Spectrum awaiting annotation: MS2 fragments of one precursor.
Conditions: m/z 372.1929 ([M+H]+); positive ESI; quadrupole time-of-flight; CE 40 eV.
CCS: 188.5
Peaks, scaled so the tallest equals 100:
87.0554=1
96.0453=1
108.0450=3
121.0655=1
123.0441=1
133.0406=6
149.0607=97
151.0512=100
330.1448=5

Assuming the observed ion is [M+H]+, M is 372.1929 - 1.0073 = 371.1856 Da.
Against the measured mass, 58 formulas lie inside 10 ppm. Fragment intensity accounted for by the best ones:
C17H26FN3O5 -0.1 ppm, 98%
C20H25N3O4 +3.0 ppm, 97%
C15H26ClN7O2 +5.3 ppm, 100%
C14H26N7O3P +5.8 ppm, 100%
C15H23F2N7O2 -6.8 ppm, 98%
Tie-break: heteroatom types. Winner C20H25N3O4 (+3.0 ppm, RDBE 10); runner-up C15H26ClN7O2 needs more element kinds.
Fragment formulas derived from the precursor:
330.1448 C17H20N3O4+, loss of propene (C3H6)
151.0512 C7H7N2O2+, loss of C13H19NO2
149.0607 C9H9O2+, loss of C11H17N3O2
133.0406 C7H5N2O+, loss of C13H21NO3
108.0450 C6H6NO+, loss of C14H20N2O3
The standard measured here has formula C20H25N3O4 and structure CC(C)Oc1ccc(CNC(=O)N(C)Cc2ccc3c(c2)OCCO3)cn1.
